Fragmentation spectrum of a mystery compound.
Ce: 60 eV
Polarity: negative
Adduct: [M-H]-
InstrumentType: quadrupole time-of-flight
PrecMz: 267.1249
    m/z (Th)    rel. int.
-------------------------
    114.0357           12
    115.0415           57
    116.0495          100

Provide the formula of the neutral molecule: C15H16N4O
Chemical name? N-methyl-N-[(1-methyl-1H-imidazol-2-yl)methyl]-1H-indole-2-carboxamide
Deduced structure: n1ccn(C)c1CN(C)C(=O)c1cc2ccccc2[nH]1
